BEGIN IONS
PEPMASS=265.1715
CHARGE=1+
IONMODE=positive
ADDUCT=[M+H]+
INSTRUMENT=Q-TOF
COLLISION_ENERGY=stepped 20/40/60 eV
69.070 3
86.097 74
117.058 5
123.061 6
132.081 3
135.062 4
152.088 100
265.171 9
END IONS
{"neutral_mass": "264.1638", "precursor_ion": "C15H22FN2O+", "fragments": "152.088 C9H11FN+; 123.061 C8H8F+; 86.097 C5H12N+", "formula": "C15H21FN2O", "rdbe": "6", "groups": "amide; primary amine; benzene ring; aryl fluoride", "smiles": "CCCCC(N)C(=O)N1CCc2c(F)cccc2C1"}
